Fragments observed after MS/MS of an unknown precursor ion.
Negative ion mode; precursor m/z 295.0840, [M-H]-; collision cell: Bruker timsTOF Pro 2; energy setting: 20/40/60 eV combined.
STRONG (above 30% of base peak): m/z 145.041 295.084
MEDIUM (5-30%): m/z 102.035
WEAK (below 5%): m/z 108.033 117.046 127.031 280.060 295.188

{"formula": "C15H12N4O3", "groups": "amide; methoxy; benzene ring; pyridine", "smiles": "COc1ccc(NC(=O)c2n[nH]c(=O)c3ccccc23)cn1"}
